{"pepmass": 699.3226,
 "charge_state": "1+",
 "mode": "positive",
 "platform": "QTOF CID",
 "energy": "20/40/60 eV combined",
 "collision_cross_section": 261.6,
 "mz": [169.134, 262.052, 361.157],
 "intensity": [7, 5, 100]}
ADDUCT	[2M+Na]+
NEUTRAL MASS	338.1664
FORMULA	C17H26N2O3S
FRAGMENTS	262.052 C11H13NNaO3S+; 169.134 C9H17N2O+
GROUPS	sulfone, urea, benzene ring
SMILES	O=C(NCCS(=O)(=O)CCc1ccccc1)N1CCCCCC1
